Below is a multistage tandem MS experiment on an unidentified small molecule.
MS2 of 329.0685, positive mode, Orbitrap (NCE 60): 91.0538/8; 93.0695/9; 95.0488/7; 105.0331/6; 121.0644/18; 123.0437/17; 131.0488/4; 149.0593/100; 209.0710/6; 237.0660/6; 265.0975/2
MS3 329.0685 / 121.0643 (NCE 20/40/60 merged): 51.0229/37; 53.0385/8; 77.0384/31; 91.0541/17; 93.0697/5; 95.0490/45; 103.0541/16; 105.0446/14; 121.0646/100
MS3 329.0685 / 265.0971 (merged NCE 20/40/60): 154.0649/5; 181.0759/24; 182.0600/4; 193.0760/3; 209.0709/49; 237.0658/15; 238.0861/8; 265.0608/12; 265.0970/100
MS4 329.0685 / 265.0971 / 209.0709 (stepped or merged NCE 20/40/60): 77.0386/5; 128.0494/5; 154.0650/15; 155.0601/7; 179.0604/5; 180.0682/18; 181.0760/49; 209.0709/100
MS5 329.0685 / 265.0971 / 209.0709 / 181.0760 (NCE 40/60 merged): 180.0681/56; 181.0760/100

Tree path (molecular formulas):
C17H14ClN2O3+, minus C9H5ClN2O2 gives C8H9O+
C17H14ClN2O3+, minus CHClO gives C16H13N2O2+, minus C3H4O gives C13H9N2O+, minus CO gives C12H9N2+
Question: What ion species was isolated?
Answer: [M+H]+
Question: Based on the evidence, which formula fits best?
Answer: C17H13ClN2O3
Question: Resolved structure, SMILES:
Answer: O=C(Cn1c(Cl)nc2ccccc21)c1ccc2c(c1)OCCO2
